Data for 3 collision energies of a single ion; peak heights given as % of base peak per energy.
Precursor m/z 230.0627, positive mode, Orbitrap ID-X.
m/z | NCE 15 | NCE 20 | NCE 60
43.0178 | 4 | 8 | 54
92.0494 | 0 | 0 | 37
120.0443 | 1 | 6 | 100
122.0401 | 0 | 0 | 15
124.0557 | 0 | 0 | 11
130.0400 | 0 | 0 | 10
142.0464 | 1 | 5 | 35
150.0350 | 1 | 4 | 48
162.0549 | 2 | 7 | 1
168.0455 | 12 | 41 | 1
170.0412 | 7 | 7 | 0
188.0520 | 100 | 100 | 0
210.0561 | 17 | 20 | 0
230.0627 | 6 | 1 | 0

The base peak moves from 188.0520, C8H8F2NO2+, at the lowest energy to 120.0443, C7H6NO+, at the highest.
How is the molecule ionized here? [M+H]+
Which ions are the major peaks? 210.0561 C10H9FNO3+; 188.0520 C8H8F2NO2+; 168.0455 C8H7FNO2+; 150.0350 C8H5FNO+; 142.0464 C7H6F2N+; 124.0557 C7H7FN+; 122.0401 C7H5FN+; 120.0443 C7H6NO+
Molecular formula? C10H9F2NO3
What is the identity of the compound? 2-(2-acetamidophenyl)-2,2-difluoroacetic acid
Proposed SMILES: C(=O)(O)C(F)(F)c1ccccc1NC(C)=O
